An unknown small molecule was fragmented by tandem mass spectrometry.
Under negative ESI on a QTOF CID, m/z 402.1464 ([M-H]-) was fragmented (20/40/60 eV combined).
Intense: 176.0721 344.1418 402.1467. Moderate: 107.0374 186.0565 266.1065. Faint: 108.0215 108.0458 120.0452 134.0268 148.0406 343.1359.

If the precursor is [M-H]-, then M = 402.1464 + 1.0073 = 403.1537 Da.
Note: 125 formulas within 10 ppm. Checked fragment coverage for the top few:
C16H21N9O2S -0.5 ppm, 100%
C23H21N3O4 +1.2 ppm, 100%
C20H22FN3O5 -1.7 ppm, 100%
Fragment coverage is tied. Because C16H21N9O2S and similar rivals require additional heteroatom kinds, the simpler C23H21N3O4 is chosen (+1.2 ppm; RDBE 15).
The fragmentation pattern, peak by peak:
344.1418 C21H18N3O2-, loss of C2H2O2
266.1065 C16H14N2O2-, loss of C7H6NO2
186.0565 C11H8NO2-, loss of C12H12N2O2
176.0721 C10H10NO2-, loss of C13H10N2O2
108.0458 C6H6NO-, loss of C17H14N2O3
107.0374 C6H5NO-, loss of C17H15N2O3
Annotation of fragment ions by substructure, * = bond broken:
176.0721 *Oc1ccc(N2CCCC2=O)cc1
108.0458 *Nc1ccc(O*)cc1
107.0374 *Nc1ccc(O*)cc1
This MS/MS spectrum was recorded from O=C(COc1ccc(N2CCCC2=O)cc1)Nc1ccc(Oc2ccncc2)cc1, which has the formula C23H21N3O4.
